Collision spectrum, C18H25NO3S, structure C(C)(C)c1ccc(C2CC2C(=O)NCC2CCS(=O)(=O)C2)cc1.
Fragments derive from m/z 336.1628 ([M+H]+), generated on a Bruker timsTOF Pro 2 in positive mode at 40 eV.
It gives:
115.0541:0.04 [C9H7+]; 117.0702:0.24 [C9H9+];
127.0546:0.37 [C10H7+]; 145.0653:1.00 [C10H9O+]
CCS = 191.0
